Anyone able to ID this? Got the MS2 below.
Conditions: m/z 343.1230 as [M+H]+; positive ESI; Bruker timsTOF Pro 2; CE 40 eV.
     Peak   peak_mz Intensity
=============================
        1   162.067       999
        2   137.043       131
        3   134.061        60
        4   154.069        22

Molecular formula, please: C17H18N4O2S
Functional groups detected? amide, pyrrolidine, thiophene, pyrazole, pyrimidine
Write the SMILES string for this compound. Cc1[nH]c2ccnn2c(=O)c1CC(=O)N1CCCC1c1ccsc1
